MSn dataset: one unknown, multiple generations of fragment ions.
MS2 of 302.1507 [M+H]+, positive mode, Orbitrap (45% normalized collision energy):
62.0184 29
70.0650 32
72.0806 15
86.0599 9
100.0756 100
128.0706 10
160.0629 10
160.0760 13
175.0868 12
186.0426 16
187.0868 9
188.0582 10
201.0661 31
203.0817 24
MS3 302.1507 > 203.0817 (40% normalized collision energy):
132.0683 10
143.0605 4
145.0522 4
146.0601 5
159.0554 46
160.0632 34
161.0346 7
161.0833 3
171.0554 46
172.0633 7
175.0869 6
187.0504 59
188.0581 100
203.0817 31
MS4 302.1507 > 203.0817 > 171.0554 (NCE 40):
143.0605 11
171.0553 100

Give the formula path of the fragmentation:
C16H20N3O3+ -(C5H9NO)-> C11H11N2O2+ -(CH4O)-> C10H7N2O+
{"formula": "C16H19N3O3", "smiles": "C1C(C(=O)Nc2ccc(OC)c3ncccc23)OCCN1C"}
